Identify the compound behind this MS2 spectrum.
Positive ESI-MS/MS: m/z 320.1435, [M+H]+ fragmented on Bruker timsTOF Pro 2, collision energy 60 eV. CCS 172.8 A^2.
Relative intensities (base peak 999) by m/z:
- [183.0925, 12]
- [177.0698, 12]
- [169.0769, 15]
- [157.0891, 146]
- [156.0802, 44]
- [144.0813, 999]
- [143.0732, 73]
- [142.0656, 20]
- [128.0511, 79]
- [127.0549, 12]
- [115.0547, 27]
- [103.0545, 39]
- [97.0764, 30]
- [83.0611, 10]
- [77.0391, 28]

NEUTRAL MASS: 319.1354
FRAGMENTS: 157.0891 C11H11N+; 144.0813 C10H10N+; 143.0732 C10H9N+; 128.0511 C9H6N+; 97.0764 C5H9N2+
DIAGNOSTIC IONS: 77.0391 = phenyl
FORMULA: C16H21N3O2S
SMILES: Cc1cc(CN2CCN(S(C)(=O)=O)CC2)c2ccccc2n1
